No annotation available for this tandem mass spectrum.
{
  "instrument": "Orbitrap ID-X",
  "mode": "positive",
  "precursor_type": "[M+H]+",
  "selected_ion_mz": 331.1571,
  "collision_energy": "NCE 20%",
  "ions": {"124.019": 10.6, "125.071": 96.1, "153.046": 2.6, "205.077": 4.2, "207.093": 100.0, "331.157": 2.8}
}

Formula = C17H19FN4O2
Smiles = CCc1cnc(OC2CCN(C(=O)c3cncc(F)c3)CC2)nc1
